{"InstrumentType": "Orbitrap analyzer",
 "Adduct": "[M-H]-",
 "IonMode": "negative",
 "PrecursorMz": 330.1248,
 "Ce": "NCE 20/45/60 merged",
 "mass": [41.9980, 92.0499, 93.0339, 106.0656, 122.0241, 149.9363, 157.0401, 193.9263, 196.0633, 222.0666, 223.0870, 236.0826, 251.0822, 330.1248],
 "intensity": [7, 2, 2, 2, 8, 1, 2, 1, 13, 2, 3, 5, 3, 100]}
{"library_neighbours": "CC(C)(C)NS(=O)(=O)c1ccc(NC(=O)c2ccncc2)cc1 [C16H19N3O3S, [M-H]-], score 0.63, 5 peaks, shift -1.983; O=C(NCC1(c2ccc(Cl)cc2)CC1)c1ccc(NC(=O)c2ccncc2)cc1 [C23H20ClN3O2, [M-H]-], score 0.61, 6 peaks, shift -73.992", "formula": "C20H17N3O2", "fragments": "251.0822 C15H11N2O2-; 236.0826 C14H10N3O-; 196.0633 C12H8N2O-; 41.9980 CNO-", "diagnostic_ions": "41.9980 = cyanate", "groups": "amide; benzene ring; pyridine", "smiles": "CN(C(=O)c1ccc(NC(=O)c2ccncc2)cc1)c1ccccc1"}
